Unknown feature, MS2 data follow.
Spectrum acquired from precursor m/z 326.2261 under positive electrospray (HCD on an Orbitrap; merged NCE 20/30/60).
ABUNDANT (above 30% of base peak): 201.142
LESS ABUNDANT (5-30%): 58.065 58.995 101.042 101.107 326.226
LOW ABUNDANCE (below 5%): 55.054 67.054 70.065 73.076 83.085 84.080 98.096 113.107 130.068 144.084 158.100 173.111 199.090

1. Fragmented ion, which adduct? [M+H]+
2. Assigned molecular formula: C17H31N3OS
3. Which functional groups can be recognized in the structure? tertiary amine; urea; thioether
4. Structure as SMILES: O=C(NC1CCCCC1)N1CCCN(C2CCSCC2)CC1
